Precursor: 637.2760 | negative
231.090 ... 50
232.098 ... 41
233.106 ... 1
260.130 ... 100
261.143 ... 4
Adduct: [2M-H]-
Formula: C17H21NO5
Fragments: 260.130 C15H18NO3-; 232.098 C13H14NO3-
Smiles: CCOc1cc(C(=O)NC2CC=CCC2)ccc1OCC(=O)O
Instrument: Bruker timsTOF Pro 2
Collision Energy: 60 eV
Ccs: 243.3
